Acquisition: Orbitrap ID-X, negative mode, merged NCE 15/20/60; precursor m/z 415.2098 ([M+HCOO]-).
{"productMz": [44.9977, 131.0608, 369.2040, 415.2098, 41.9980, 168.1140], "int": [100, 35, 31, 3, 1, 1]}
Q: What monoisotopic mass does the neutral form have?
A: 370.2117
Q: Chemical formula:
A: C19H26N6O2
Q: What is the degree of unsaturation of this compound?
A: 10
Q: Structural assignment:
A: Cc1nc2ccccc2n1CCNC(=O)N1CCC(N2CCNC2=O)CC1
